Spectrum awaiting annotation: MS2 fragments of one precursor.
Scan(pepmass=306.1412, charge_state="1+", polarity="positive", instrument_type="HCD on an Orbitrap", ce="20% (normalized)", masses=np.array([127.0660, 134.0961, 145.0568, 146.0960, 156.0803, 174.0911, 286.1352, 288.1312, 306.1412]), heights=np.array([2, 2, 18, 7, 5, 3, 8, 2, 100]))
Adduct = [M+H]+
Neutral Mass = 305.1340
Precursor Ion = C16H18F2N3O+
Fragments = 286.1352 C16H17FN3O+, 174.0911 C11H12NO+, 156.0803 C11H10N+, 146.0960 C10H12N+, 145.0568 C6H7F2N2+
Formula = C16H17F2N3O
Rdbe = 9
Groups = amide; benzene ring; pyrazole
Smiles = Cc1cc(C(F)F)nn1CC(=O)N1c2ccccc2CC1C
